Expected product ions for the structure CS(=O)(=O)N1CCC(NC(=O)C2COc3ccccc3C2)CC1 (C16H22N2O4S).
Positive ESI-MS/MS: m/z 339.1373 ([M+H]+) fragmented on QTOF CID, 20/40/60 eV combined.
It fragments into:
339.1375 = 100 = C16H23N2O4S+ | 133.0659 = 75 = C9H9O+ | 105.0707 = 59 = C8H9+
162.0593 = 34 = C6H12NO2S+ | 179.0857 = 31 | 84.0815 = 11 = C5H10N+
161.0608 = 9 = C10H9O2+ | 103.0550 = 8 = C8H7+ | 79.0551 = 7 = C6H7+
77.0394 = 6 = C6H5+ | 108.0121 = 5 = C2H6NO2S+ | 178.0872 = 3 = C10H12NO2+
